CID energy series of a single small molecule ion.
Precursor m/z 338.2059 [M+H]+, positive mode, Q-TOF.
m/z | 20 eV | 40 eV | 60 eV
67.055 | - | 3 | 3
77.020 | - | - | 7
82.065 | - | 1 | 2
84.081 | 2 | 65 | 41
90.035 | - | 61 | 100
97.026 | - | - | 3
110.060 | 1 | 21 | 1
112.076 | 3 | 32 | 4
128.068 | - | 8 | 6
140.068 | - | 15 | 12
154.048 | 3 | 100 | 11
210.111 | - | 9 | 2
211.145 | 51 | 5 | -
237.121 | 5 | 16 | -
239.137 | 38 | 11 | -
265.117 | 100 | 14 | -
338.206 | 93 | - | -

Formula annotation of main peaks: 265.117 C11H16F3N2O2+; 239.137 C10H18F3N2O+; 237.121 C10H16F3N2O+; 211.145 C11H19N2O2+; 154.048 C5H7F3NO+; 140.068 C5H9F3N+; 112.076 C6H10NO+; 110.060 C6H8NO+
Based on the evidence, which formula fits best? C15H26F3N3O2
Putative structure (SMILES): CC(C)CNC(=O)N1CCCC(C(=O)N(C)CCC(F)(F)F)C1
